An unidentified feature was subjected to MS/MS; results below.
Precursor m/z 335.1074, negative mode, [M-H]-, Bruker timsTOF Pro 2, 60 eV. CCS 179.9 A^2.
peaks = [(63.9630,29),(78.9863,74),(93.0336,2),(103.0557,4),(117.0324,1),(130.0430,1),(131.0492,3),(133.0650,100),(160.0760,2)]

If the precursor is [M-H]-, then M = 335.1074 + 1.0073 = 336.1147 Da.
Formula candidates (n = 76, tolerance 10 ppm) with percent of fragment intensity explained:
C16H20N2O4S +0.9 ppm, 100%
C9H20N8O2S2 -1.2 ppm, 100%
C13H21FN2O5S -2.5 ppm, 100%
Fragments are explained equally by C16H20N2O4S and C9H20N8O2S2; identified formula C16H20N2O4S (+0.9 ppm, RDBE 8).
Explained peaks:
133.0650 C9H9O-, loss of C7H10N2O3S
131.0492 C9H7O-, loss of C7H12N2O3S
103.0557 C8H7-, loss of C8H12N2O4S
78.9863 CH3O2S-, loss of C15H16N2O2
63.9630 O2S-, loss of C16H19N2O2
Cleavage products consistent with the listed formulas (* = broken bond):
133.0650 *c1oc2ccccc2c1C
131.0492 *c1oc2ccccc2c1C
78.9863 *S(C)(=O)=O
Here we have 3-methanesulfonyl-N-[(3-methyl-1-benzofuran-2-yl)methyl]pyrrolidine-1-carboxamide, C16H20N2O4S, whose SMILES is Cc1c(CNC(=O)N2CCC(S(C)(=O)=O)C2)oc2ccccc12.
